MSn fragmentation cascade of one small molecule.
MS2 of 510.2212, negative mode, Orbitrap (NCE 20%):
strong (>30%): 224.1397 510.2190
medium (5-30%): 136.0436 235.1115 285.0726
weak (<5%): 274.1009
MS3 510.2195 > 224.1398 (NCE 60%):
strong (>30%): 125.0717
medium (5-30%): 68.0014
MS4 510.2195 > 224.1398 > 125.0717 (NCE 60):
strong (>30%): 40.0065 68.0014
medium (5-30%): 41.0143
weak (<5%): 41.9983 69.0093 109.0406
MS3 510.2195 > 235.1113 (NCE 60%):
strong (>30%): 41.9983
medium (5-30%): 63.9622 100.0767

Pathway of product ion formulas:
C23H36N5O4S2- -(C12H18N2O2S2)-> C11H18N3O2- -(C5H9NO)-> C6H9N2O-
{"adduct": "[M-H]-", "formula": "C23H37N5O4S2", "smiles": "CCNCCS(=O)(=O)NCC1(c2ccccc2)SC(NC(=O)C(C)(C)C)=NN1C(=O)C(C)(C)C", "name": "Litronesib"}
